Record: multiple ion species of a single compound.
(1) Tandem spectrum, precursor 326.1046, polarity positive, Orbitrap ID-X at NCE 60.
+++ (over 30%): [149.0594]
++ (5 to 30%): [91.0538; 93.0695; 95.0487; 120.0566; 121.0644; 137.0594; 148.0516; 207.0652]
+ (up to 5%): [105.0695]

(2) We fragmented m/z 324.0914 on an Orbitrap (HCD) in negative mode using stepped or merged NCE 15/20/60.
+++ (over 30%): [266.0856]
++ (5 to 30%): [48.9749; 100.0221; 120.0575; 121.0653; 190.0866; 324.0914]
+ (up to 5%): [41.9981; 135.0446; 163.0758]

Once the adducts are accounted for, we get 325.0973 from 326.1046 as [M+H]+, 325.0987 from 324.0914 as [M-H]-.
{"formula": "C15H19NO5S", "fragments": "from the [M+H]+ precursor, 207.0652 C11H11O4+, 149.0594 C9H9O2+, 137.0594 C8H9O2+, 120.0566 C8H8O+, 91.0538 C7H7+", "smiles": "Cc1cc(C(=O)N2CC[S+]([O-])CC2)cc(C)c1OCC(=O)O"}
